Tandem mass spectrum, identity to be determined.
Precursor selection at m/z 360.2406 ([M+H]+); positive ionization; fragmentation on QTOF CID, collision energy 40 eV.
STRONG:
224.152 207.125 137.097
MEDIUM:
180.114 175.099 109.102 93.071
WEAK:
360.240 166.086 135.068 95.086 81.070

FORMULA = C19H29N5O2
SMILES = COC1CC(CNC(=O)C=C2CCC(C)CC2)N(c2cc(N)ncn2)C1
NAME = N-{[(2R,4R)-1-(6-aminopyrimidin-4-yl)-4-methoxypyrrolidin-2-yl]methyl}-2-(4-methylcyclohexylidene)acetamide
